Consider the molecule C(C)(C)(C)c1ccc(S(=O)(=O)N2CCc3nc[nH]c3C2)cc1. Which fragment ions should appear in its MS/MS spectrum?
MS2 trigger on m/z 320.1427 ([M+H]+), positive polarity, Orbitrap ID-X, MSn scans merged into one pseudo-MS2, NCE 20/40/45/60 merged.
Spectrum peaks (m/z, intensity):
dominant, > 30 %	94.0524 [C5H6N2+]	95.0602 [C5H7N2+]	320.1427 [C16H22N3O2S+]
intermediate, 5–30 %	42.0338 [C2H4N+]	68.0493	91.0540	105.0697	107.0602 [C6H7N2+]	122.0711 [C6H8N3+]	151.1116	161.1072	197.0632 [C10H13O2S+]
minor, ≤ 5 %	41.0386 [C3H5+]	54.0338 [C3H4N+]	57.0698 [C4H9+]	67.0415	79.0541 [C6H7+]	96.0680 [C5H8N2+]	123.0790 [C6H9N3+]	133.1011 [C10H13+]
